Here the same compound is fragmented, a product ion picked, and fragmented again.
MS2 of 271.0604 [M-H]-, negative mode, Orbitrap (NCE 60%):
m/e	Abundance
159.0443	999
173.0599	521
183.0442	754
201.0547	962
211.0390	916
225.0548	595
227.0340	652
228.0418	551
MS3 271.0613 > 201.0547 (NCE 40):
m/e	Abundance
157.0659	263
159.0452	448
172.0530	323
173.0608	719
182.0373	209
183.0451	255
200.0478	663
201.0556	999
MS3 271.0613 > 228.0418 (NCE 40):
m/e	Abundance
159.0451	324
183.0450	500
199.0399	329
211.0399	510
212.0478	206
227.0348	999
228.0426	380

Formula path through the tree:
C15H11O5- -(C3H2O2)-> C12H9O3-
C15H11O5- -(C2H3O)-> C13H8O4-
1. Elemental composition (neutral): C15H12O5
2. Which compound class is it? Organic oxygen compounds > Organooxygen compounds
3. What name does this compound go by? Protosappanin A
4. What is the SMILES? O=C1COc2cc(O)ccc2-c2cc(O)c(O)cc2C1
5. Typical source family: Fabaceae
